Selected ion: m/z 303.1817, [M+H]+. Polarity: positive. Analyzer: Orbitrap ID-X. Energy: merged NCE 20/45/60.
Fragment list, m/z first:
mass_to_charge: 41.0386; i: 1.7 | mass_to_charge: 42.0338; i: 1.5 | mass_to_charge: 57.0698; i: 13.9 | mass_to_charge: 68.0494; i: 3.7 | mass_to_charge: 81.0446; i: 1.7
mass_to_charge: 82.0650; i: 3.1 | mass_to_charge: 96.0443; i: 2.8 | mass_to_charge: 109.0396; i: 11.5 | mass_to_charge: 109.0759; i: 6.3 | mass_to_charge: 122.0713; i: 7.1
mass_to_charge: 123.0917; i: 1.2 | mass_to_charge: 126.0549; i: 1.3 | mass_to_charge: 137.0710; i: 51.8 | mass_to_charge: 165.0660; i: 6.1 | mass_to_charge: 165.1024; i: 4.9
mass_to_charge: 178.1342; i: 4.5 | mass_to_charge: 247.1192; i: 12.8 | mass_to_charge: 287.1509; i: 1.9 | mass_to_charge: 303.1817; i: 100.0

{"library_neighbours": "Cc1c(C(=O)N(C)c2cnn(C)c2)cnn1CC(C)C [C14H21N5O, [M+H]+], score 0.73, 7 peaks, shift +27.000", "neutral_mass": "302.1743", "formula": "C16H22N4O2", "fragments": "247.1192 C12H15N4O2+, 137.0710 C7H9N2O+, 57.0698 C4H9+", "smiles": "COc1ccc(N(C)C(=O)c2cc(C(C)(C)C)nn2C)cn1"}
